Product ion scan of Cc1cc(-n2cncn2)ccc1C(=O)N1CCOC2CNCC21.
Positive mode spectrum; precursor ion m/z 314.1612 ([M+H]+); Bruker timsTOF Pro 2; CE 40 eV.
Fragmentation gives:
over 30%: [186.067 [C10H8N3O+]]
5 to 30%: [104.050 [C7H6N+] / 131.061 / 132.045 [C8H6NO+] / 158.072 [C9H8N3+] / 159.056]
CCS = 178.4
